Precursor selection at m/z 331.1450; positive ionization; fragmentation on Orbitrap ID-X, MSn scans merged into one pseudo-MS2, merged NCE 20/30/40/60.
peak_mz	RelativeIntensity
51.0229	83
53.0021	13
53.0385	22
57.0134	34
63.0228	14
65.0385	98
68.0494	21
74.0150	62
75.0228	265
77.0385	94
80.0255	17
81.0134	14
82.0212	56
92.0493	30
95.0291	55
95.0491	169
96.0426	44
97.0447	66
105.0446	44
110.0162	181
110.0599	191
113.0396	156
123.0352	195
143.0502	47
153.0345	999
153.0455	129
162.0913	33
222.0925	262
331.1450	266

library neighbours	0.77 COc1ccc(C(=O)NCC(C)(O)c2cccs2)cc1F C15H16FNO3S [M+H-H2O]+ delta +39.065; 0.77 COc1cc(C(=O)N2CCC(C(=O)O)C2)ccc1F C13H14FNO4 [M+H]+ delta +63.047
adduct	[M+H]+
candidate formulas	C14H18N8S (+0.6 ppm), C18H19FN2O3 (-0.7 ppm), C12H20FN6O2P (+2.4 ppm); 30 CHNOPSFCl formulas within 5 ppm
formula	C18H19FN2O3
groups	amide; methoxy; benzene ring; pyridine; pyrrolidine; aryl fluoride
smiles	COc1ccc(C(=O)N2CCC(Oc3ccc(C)cn3)C2)cc1F
